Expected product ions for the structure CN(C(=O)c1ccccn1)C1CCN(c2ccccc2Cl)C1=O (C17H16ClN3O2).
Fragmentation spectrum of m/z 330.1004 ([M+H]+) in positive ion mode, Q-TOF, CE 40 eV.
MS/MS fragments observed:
strong (>30%): 78.035 [C5H4N+] 106.030 [C6H4NO+] 140.027 [C7H7ClN+] 163.088
medium (5-30%): 175.087 [C10H11N2O+]
weak (<5%): 77.040 [C6H5+] 135.093 [C8H11N2+] 166.042 [C9H9ClN+]
